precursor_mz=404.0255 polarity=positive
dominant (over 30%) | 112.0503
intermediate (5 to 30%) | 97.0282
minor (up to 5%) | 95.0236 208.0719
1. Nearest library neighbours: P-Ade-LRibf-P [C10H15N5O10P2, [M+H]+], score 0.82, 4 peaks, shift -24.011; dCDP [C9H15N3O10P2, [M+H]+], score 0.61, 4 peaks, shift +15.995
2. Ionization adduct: [M+H]+
3. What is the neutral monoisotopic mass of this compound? 403.0182
4. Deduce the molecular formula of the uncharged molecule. C9H15N3O11P2
5. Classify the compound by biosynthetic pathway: Carbohydrates / Nucleosides / Pyrimidine nucleos(t)ides
6. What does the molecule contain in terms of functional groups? alcohol; phosphate; pyrimidine
7. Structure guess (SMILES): Nc1ccn(C2OC(COP(=O)(O)OP(=O)(O)O)C(O)C2O)c(=O)n1
8. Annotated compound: Cytidine 5'-diphosphate
9. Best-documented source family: Hominidae
10. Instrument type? Orbitrap ID-X
11. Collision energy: merged NCE 15/20/60
